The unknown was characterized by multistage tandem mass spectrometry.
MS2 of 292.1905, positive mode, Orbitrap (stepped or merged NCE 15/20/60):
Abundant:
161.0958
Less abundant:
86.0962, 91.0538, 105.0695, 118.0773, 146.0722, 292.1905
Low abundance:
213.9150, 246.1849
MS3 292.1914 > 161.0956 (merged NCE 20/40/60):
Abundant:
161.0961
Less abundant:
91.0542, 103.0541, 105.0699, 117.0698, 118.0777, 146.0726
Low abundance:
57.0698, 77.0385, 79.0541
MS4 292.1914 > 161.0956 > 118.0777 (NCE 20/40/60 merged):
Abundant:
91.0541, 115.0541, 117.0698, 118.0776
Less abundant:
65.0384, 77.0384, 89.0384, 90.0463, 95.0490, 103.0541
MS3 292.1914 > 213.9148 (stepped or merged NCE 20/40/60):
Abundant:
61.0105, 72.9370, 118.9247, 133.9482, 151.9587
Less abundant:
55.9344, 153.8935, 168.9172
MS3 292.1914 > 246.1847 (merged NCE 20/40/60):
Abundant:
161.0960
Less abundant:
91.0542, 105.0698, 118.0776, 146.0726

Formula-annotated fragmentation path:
C17H26NO3+ -(C6H13NO2)-> C11H13O+ -(C2H3O)-> C9H10+
C17H26NO3+ -(CH2O2)-> C16H24NO+
Which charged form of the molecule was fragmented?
[M+H]+
Molecular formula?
C17H25NO3
Structure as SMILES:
c1cc(C(=O)NC(CC(C)C)C(=O)O)ccc1C(C)(C)C
